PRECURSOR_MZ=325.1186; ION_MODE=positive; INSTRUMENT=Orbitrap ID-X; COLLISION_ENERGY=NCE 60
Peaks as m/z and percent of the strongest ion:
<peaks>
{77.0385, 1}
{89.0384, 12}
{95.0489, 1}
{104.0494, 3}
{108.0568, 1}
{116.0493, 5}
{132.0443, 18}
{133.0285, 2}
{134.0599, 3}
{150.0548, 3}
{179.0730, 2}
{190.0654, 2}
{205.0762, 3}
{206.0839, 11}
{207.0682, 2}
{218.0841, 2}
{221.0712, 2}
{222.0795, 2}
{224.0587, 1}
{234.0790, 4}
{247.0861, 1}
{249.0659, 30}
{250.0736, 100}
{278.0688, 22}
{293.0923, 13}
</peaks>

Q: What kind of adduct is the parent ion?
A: [M+H]+
Q: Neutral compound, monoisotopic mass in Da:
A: 324.1110
Q: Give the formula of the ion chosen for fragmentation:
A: C18H17N2O4+
Q: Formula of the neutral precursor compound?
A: C18H16N2O4
Q: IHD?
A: 12
Q: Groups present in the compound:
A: ester, phenol, methoxy, benzene ring, imidazole
Q: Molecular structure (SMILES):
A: COC(=O)c1ncn(-c2ccc(OC)cc2)c1-c1ccccc1O
